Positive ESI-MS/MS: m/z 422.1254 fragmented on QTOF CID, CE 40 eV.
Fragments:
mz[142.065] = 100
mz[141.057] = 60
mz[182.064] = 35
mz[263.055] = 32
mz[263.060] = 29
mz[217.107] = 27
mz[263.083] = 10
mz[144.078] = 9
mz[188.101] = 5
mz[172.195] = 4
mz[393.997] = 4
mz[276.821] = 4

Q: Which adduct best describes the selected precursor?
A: [M+Na]+
Q: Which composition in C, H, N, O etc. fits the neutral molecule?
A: C19H21N5O3S
Q: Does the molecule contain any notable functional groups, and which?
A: lactam, sulfonamide, benzene ring, pyridine, pyrazole
Q: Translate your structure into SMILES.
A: Cn1nccc1N1CCCC(NS(=O)(=O)Cc2cccc3cccnc23)C1=O
Q: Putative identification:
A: N-[1-(1-methyl-1H-pyrazol-5-yl)-2-oxopiperidin-3-yl]-1-(quinolin-8-yl)methanesulfonamide
